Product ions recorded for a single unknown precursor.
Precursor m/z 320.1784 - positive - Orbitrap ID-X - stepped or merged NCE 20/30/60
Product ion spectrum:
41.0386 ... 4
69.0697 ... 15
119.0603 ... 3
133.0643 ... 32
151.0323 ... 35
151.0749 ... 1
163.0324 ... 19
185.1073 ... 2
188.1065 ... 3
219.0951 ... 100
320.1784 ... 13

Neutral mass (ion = [M+H]+): 320.1784 - 1.0073 = 319.1711 Da.
Q: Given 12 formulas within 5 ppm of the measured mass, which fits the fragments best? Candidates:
C15H27FNO3P -0.4 ppm, 81%
C16H27ClFNO2 -1.0 ppm, 81%
C17H25N3OS -2.2 ppm, 99%
C11H24F3N3O4 -2.4 ppm, 56%
C10H22FN9S +2.6 ppm, 74%
Since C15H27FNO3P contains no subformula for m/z 119.0603, and C17H25N3OS yields C7H7N2+, the latter is preferred.
Scoring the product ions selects C17H25N3OS (mass error -2.2 ppm, RDBE 7).
Reading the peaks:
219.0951 C12H15N2S+, loss of C5H11NO
163.0324 C8H7N2S+, loss of C9H19NO
151.0323 C7H7N2S+, loss of C10H19NO
69.0697 C5H9+, loss of C12H17N3OS
41.0386 C3H5+, loss of C14H21N3OS
Identified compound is N-pentanoyl-N'-[2-(1-piperidinyl)phenyl]thiourea; C17H25N3OS; CCCCC(=O)NC(=S)Nc1ccccc1N1CCCCC1
